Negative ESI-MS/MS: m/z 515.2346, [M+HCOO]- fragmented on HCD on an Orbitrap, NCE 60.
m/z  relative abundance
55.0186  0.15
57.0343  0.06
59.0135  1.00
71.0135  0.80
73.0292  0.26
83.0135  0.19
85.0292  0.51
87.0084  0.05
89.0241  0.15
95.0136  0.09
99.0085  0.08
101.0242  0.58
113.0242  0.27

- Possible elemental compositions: C20H38O12 (+0.1 ppm), C18H40ClN6O2PS (+0.9 ppm), C24H39ClN2O3S (-1.3 ppm), C27H32F2N2O3 (-3.6 ppm); 83 CHNOPSFCl formulas within 5 ppm
- Identify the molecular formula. C20H38O12
- Are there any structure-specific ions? 113.0242 = hexuronic-acid or hexose ring fragment, 59.0135 = acetate or sugar cross-ring ion
- Class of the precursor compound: Fatty acyl glycosides
- What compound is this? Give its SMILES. CC(C)CCC(O)CCOC1OC(CO)C(O)C(O)C1OC1OC(CO)C(O)C(O)C1O
